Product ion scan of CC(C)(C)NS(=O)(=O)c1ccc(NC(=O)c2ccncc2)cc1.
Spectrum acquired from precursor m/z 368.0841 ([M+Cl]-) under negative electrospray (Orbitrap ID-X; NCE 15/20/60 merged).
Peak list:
{"MZ": [332.1076,253.0658,212.0594,211.0750,197.0722,196.0643,122.0245], "intensity": [100.0,4.8,6.4,2.1,10.6,47.1,26.5], "label": ["C16H18N3O3S-","C11H13N2O3S-","","","C12H9N2O-","",""]}
